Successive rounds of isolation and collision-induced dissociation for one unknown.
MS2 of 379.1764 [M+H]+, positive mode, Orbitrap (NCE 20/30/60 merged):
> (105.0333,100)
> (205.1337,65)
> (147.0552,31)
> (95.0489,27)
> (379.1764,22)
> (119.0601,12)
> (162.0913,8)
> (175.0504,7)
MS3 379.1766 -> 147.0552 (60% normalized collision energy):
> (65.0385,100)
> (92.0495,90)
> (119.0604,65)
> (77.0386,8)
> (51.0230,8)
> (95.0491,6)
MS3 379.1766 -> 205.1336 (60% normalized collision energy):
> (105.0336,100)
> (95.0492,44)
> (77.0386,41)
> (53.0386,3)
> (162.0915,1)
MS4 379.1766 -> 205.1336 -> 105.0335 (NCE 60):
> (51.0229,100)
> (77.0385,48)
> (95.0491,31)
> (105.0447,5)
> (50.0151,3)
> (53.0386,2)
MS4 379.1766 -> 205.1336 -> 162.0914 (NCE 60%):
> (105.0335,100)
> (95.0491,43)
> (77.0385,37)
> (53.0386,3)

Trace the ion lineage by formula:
C21H23N4O3+ -(C13H16N2O2)-> C8H7N2O+
C21H23N4O3+ -(C9H6N2O2)-> C12H17N2O+ -(C5H12N2)-> C7H5O+
C21H23N4O3+ -(C9H6N2O2)-> C12H17N2O+ -(C2H5N)-> C10H12NO+
Question: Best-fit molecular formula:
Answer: C21H22N4O3
Question: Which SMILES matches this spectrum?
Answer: O=C(Cn1c(=O)[nH]c2ccccc21)N1CCCN(C(=O)c2ccccc2)CC1
